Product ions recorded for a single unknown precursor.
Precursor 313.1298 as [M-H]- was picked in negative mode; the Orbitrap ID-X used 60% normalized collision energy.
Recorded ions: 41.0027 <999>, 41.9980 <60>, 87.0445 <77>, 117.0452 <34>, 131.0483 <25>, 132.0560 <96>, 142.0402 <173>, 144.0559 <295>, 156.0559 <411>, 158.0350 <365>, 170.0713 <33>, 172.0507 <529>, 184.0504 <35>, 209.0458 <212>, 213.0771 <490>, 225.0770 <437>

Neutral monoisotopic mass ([M-H]-): 313.1298 + 1.0073 = 314.1371 Da
Against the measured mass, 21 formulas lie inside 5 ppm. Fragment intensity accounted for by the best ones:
C10H19N8O2P +0.7 ppm, 99%
C9H15FN10O2 +2.3 ppm, 100%
C16H18N4O3 -2.6 ppm, 100%
C8H20ClFN8O2 -3.5 ppm, 66%
C9H18N10OS -4.8 ppm, 70%
Rather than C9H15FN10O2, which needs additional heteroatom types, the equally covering C16H18N4O3 is selected (-2.6 ppm, RDBE 10).
Reading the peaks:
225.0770 C12H9N4O-, loss of C4H8O2
213.0771 C11H9N4O-, loss of C5H8O2
209.0458 C11H5N4O-, loss of C5H12O2
184.0504 C10H6N3O-, loss of C6H11NO2
87.0445 C4H7O2-, loss of C12H10N4O
41.9980 CNO-, loss of C15H17N3O2; cyanate
41.0027 C2HO-, loss of C14H16N4O2
Substructure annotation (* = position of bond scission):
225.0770 *Cc1c(C)[nH]n(-c2nc3ccccc3[nH]2)c1=O
213.0771 *c1c(C)[nH]n(-c2nc3ccccc3[nH]2)c1=O
209.0458 *Cc1c(*)[nH]n(-c2nc3ccccc3[nH]2)c1=O
87.0445 *CC(=O)OCC
Verdict: ethyl 3-[1-(1H-benzimidazol-2-yl)-5-hydroxy-3-methyl-1H-pyrazol-4-yl]propanoate, formula C16H18N4O3, SMILES c1ccc2[nH]c(-n3[nH]c(C)c(CCC(=O)OCC)c3=O)nc2c1.
